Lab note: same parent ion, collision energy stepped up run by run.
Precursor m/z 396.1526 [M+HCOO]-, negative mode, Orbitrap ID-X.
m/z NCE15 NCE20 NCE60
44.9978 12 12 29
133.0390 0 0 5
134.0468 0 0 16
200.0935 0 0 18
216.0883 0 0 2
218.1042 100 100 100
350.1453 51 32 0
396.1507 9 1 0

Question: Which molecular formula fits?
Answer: C15H21N5O5
Question: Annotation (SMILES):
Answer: OCC1OC(n2cnc3c(NC4CCCC4O)ncnc32)C(O)C1O
Question: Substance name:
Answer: N-2-Hydroxycyclopentyladenosine
